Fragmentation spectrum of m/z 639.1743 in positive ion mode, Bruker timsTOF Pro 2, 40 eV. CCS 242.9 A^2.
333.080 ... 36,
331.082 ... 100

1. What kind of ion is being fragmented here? [2M+Na]+
2. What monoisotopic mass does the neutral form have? 308.0928
3. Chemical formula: C15H17ClN2O3
